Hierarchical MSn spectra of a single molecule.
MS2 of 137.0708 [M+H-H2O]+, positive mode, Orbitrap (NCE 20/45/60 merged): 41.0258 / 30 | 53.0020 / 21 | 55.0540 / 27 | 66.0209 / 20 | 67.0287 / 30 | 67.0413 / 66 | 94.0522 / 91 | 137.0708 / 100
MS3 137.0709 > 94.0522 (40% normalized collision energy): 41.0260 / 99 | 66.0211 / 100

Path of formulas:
C7H9N2O+ -(C2H3O)-> C5H6N2+
1. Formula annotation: C7H10N2O2
2. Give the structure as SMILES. CC(C)c1cc(C(=O)O)n[nH]1
